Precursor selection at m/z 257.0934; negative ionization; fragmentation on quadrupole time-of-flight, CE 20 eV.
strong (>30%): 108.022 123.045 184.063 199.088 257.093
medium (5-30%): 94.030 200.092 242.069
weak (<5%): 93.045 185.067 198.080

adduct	[M-H]-
formula	C14H14N2O3
groups	amide, methoxy, benzene ring, pyridine
smiles	COc1ccc(OCC(=O)Nc2cccnc2)cc1
